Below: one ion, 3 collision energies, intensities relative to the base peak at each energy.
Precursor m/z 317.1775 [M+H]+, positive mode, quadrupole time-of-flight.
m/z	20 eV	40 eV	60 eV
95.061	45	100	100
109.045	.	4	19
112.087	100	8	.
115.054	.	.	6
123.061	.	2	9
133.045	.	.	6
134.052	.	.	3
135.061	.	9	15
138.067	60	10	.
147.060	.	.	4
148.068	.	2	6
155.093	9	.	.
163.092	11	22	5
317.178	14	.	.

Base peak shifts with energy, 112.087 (C5H10N3+) first, then 95.061 (C5H7N2+) at the top of the ramp.
Fragment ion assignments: 163.092 C11H12F+, 138.067 C6H8N3O+, 135.061 C9H8F+, 112.087 C5H10N3+, 109.045 C7H6F+, 95.061 C5H7N2+
Provide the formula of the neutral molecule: C17H21FN4O
Can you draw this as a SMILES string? CC1CCc2c(F)cccc2C1NC(=O)NCc1nccn1C
